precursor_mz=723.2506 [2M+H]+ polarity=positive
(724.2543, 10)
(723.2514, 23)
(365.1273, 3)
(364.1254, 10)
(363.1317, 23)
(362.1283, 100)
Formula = C16H19N5O3S
Instrument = Bruker timsTOF Pro 2
Collision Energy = 20 eV
Ccs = 247.5
